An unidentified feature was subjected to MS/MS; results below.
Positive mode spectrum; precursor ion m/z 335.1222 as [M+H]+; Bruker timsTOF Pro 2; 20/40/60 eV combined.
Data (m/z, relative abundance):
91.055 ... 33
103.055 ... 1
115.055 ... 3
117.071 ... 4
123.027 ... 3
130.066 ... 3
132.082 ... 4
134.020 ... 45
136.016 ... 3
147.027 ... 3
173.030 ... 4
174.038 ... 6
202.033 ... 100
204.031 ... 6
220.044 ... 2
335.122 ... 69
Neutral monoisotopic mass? 334.1140
Annotated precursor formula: C20H19N2OS+
Formula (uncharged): C20H18N2OS
Unsaturation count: 13
Groups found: amide, benzene ring, thiazole
Library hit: 2-(2-benzyl-1,3-thiazole-4-carbonyl)-1,2,3,4-tetrahydroisoquinoline
Propose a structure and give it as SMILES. O=C(c1csc(Cc2ccccc2)n1)N1CCc2ccccc2C1
